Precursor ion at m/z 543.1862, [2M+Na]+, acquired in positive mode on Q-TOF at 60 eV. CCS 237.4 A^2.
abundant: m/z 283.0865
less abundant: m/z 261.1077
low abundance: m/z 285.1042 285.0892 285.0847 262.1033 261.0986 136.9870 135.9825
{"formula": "C14H16N2OS", "smiles": "N#Cc1ccsc1C(=O)N1CC2CCCCC2C1"}
